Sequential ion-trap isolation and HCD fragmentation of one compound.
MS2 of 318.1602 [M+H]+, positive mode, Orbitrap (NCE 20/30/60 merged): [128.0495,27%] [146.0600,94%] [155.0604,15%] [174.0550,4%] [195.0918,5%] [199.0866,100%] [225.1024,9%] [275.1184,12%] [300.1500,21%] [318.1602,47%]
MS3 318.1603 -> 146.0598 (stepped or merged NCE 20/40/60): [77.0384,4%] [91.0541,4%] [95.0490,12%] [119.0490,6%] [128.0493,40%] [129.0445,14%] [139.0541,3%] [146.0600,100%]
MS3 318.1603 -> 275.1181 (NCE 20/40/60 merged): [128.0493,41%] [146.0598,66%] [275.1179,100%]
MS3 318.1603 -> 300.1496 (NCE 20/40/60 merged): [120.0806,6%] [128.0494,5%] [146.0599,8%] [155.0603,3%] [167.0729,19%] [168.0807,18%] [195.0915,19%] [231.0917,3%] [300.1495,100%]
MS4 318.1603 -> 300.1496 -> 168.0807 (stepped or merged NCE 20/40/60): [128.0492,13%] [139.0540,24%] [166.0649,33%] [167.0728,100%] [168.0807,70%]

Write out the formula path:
C20H20N3O+ -(C11H12N2)-> C9H8NO+
C20H20N3O+ -(C2H5N)-> C18H15N2O+
C20H20N3O+ -(H2O)-> C20H18N3+
{"formula": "C20H19N3O", "smiles": "O=C(c1ccc2ccccc2n1)N1CCN(c2ccccc2)CC1"}
